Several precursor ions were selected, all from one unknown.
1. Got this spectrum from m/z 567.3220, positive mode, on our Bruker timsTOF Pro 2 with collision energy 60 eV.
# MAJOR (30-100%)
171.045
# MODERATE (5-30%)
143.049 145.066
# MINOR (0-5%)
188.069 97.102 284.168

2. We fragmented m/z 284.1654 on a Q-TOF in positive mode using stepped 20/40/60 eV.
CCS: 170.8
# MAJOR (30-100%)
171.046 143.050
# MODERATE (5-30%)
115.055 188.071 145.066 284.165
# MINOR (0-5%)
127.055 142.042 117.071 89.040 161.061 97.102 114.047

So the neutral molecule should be 283.1574 from 567.3220 as [2M+H]+, 283.1581 from 284.1654 as [M+H]+.
{"formula": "C18H21NO2", "fragments": "from the [M+H]+ precursor, 188.071 C11H10NO2+, 171.046 C11H7O2+, 145.066 C10H9O+, 143.050 C10H7O+, 115.055 C9H7+", "smiles": "CC(C)(CNC(=O)c1cccc2cc(O)ccc12)C1CC1"}
